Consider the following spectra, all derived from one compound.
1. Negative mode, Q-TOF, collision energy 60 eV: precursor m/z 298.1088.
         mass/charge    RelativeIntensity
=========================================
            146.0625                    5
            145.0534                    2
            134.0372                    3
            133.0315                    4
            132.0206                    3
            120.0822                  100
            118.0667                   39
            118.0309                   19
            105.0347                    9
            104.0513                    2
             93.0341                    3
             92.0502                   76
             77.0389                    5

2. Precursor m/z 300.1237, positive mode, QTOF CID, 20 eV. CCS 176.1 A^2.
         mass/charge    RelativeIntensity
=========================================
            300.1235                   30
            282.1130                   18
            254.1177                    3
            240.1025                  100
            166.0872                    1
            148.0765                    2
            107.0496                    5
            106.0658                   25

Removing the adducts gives 299.1161 from 298.1088 as [M-H]-; 299.1164 from 300.1237 as [M+H]+.
Which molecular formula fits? C17H17NO4
Can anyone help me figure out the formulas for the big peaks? from the [M+H]+ precursor, 282.1130 C17H16NO3+; 254.1177 C16H16NO2+; 240.1025 C15H14NO2+; 107.0496 C7H7O+; 106.0658 C7H8N+
Identify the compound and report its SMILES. O=C(O)CCc1ccc(NC(=O)Cc2ccc(O)cc2)cc1
